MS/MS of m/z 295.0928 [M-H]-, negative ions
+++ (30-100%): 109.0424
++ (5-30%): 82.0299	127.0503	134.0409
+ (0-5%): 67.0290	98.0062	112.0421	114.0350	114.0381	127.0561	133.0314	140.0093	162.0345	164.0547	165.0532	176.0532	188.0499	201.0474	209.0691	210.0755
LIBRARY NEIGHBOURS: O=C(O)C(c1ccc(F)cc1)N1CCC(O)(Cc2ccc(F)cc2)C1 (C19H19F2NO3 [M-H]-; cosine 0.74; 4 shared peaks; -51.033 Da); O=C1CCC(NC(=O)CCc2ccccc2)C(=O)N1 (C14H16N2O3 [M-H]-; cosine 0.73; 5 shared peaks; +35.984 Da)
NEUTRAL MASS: 296.0995
CANDIDATE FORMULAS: C14H17FN2O2S (+2.0 ppm), C10H17FN2O7 (-6.4 ppm), C15H18FO3P (+7.8 ppm); 39 CHNOPSFCl formulas within 10 ppm
FORMULA: C14H17FN2O2S
RDBE: 7
GROUPS: amide, lactam, thioether, benzene ring, aryl fluoride
SMILES: CSCc1cc(F)ccc1CNC(=O)C1CCC(=O)N1
INSTRUMENT: Bruker timsTOF Pro 2
COLLISION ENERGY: 60 eV
CCS: 168.5
